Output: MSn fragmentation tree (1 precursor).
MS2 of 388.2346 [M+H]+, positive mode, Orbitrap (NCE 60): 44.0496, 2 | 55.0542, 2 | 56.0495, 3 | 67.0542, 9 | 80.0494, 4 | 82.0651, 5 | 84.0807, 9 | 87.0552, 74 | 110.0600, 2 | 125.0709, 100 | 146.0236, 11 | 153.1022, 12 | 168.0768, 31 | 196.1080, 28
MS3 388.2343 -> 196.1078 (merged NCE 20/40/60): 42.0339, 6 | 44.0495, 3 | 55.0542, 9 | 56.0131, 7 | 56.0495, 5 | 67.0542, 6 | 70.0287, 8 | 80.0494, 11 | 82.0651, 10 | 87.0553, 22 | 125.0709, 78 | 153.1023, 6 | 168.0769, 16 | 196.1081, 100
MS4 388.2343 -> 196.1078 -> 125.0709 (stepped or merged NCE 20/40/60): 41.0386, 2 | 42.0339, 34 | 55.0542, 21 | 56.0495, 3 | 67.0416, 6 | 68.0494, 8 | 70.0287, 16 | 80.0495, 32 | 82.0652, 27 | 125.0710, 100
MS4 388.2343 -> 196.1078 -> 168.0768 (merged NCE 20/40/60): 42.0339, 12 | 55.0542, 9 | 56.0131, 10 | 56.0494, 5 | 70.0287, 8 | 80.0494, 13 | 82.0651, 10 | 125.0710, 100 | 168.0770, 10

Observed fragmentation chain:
C20H30N5O3+ -(C11H16N2O)-> C9H14N3O2+ -(C3H5NO)-> C6H9N2O+
C20H30N5O3+ -(C11H16N2O)-> C9H14N3O2+ -(C2H4)-> C7H10N3O2+
Question: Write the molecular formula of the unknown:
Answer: C20H29N5O3
Question: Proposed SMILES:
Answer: CC(C)(C)NC(=O)c1cccc(NC(=O)N2CCC(N3CCNC3=O)CC2)c1
